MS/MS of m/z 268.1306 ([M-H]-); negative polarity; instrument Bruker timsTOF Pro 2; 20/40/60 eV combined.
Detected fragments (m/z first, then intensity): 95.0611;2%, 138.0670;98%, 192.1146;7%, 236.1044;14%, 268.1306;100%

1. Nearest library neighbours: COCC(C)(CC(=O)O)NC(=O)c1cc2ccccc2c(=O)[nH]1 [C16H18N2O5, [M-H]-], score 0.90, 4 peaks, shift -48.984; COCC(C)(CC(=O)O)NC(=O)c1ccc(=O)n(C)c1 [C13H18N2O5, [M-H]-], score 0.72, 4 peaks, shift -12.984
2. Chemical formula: C12H19N3O4
3. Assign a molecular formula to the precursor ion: C12H18N3O4-
4. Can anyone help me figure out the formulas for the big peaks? 236.1044 C11H14N3O3-; 192.1146 C10H14N3O-; 138.0670 C6H8N3O-
5. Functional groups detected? carboxylic acid; amide; methoxy; pyrazole
6. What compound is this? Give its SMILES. C(=O)(O)CC(C)(COC)NC(=O)c1cc(C)n(C)n1
7. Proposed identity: 3-[(1,5-dimethyl-1H-pyrazol-3-yl)formamido]-4-methoxy-3-methylbutanoic acid
